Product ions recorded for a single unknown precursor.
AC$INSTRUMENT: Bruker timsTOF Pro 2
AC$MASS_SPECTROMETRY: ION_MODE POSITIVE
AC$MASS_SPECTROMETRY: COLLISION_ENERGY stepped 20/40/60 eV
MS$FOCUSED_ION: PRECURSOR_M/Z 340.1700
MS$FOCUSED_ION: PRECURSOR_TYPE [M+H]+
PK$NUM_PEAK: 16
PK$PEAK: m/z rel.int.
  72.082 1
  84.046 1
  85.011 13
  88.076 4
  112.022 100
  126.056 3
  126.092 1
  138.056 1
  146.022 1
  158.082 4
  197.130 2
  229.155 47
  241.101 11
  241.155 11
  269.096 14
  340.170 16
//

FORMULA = C16H25N3O3S
SMILES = CCCN1CC(C(=O)N(CCOC)Cc2scnc2C)CC1=O
NAME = N-(2-methoxyethyl)-N-[(4-methyl-1,3-thiazol-5-yl)methyl]-5-oxo-1-propylpyrrolidine-3-carboxamide
